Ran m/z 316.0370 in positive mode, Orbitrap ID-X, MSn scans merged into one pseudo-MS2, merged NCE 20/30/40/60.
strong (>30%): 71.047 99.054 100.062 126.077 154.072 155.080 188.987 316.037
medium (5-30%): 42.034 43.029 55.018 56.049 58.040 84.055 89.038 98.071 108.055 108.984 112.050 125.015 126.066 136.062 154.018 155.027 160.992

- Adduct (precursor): [M+H]+
- Formulas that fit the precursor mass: C15H10FN3S2 (-0.9 ppm), C9H9F4N3O3S (-1.1 ppm), C10H2F5N7 (+1.7 ppm), C11H11Cl2N5O2 (+2.4 ppm); 34 CHNOPSFCl formulas within 5 ppm
- Formula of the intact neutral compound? C11H11Cl2N5O2
- Which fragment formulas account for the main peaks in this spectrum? 155.080 C5H9N5O+; 154.072 C5H8N5O+; 126.077 C4H8N5+
- 2D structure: CC(Oc1ccc(Cl)cc1Cl)C(=O)Nc1nnn(C)n1
